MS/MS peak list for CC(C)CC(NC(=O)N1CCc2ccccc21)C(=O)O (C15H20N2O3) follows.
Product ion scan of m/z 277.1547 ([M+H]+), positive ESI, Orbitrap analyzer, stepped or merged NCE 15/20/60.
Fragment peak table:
strong (>30%): 128.0490 [C9H6N+] 146.0598 [C9H8NO+] 231.1490 [C14H19N2O+]
medium (5-30%): 86.0962 [C5H12N+] 91.0538 [C7H7+] 118.0647 [C8H8N+] 259.1437 [C15H19N2O2+] 277.1544 [C15H21N2O3+]
